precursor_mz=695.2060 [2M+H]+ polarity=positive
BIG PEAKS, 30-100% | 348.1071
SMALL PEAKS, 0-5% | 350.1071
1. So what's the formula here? C18H18FNO3S
2. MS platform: Bruker timsTOF Pro 2
3. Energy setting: 20 eV
4. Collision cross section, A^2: 255.4
